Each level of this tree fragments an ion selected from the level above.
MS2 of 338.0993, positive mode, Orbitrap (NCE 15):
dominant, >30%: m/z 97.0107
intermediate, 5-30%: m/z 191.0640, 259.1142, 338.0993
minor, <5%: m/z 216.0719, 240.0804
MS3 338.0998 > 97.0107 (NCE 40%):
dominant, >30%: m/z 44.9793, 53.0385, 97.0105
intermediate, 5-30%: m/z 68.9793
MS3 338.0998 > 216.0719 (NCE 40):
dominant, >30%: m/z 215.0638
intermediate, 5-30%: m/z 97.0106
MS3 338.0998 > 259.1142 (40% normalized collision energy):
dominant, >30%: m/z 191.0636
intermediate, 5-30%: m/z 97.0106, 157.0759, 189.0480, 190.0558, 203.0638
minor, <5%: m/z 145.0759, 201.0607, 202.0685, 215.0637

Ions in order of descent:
C15H20N3O2S2+ -(C10H15N3O2S)-> C5H5S+
C15H20N3O2S2+ -(C3H8NO2S)-> C12H12N2S+
C15H20N3O2S2+ -(CH3O2S)-> C14H17N3S+
- Note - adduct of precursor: [M+H]+
- Deduce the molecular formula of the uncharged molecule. C15H19N3O2S2
- Canonical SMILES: CS(=O)(=O)c1ccc(N2CCN(Cc3cccs3)CC2)nc1
